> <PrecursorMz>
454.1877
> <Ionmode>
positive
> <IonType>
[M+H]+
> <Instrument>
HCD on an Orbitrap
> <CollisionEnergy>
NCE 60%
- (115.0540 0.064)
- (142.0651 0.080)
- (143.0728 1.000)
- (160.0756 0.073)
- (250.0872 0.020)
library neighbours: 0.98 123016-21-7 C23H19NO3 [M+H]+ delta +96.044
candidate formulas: C12H33Cl2N9O3S (0.0 ppm), C26H23N5O3 (+0.7 ppm), C16H34Cl2FN3O6 (-1.0 ppm), C15H25F6N5O4 (-1.4 ppm), C20H30F3NO5S (+1.6 ppm); 97 CHNOPSFCl formulas within 5 ppm
formula: C26H23N5O3
fragments: 160.0756 C10H10NO+, 143.0728 C10H9N+, 142.0651 C10H8N+
smiles: COc1ccc(NC(=O)c2cc(C)nc3cc(C)nn23)cc1OCc1ccc2ccccc2n1
